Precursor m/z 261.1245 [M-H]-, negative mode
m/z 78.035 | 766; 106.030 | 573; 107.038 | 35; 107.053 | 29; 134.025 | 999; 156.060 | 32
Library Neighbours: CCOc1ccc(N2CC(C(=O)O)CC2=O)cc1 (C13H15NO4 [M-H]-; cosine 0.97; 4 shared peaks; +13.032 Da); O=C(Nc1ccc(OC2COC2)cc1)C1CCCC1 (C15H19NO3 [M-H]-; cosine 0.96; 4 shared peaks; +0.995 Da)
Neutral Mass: 262.1317
Formula: C14H18N2O3
Smiles: NC(=O)COc1ccc(NC(=O)C2CCCC2)cc1
Instrument: Bruker timsTOF Pro 2
Collision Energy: 60 eV
Ccs: 170.1
